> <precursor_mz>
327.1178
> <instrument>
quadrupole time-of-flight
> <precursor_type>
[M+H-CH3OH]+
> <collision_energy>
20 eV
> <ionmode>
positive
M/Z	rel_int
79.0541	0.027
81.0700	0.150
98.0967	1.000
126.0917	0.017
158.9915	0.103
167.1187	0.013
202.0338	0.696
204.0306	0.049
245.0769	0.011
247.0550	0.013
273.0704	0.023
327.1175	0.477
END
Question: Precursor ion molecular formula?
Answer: C15H20FN2O3S+
Question: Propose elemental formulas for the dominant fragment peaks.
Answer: 202.0338 C8H9FNO2S+, 158.9915 C6H4FO2S+, 98.0967 C6H12N+, 81.0700 C6H9+
Question: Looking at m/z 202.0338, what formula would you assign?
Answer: C8H9FNO2S+
Question: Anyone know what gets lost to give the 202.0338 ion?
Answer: C7H11NO
Question: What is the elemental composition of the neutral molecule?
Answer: C16H23FN2O4S
Question: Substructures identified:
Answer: amide, methoxy, sulfonamide, benzene ring, aryl fluoride
Question: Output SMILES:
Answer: COC(C1CC1)C(C)NC(=O)C(C)NS(=O)(=O)c1ccccc1F
Question: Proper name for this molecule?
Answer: (2S)-N-(1-cyclopropyl-1-methoxypropan-2-yl)-2-(2-fluorobenzenesulfonamido)propanamide
